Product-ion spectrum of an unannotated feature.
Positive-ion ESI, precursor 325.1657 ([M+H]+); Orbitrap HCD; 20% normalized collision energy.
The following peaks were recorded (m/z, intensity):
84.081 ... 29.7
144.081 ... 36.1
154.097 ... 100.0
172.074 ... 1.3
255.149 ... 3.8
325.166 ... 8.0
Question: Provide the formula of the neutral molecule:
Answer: C18H20N4O2
Question: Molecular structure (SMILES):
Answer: C(C(=O)N1CCCCC1c1ncon1)c1c[nH]c2c(C)cccc12
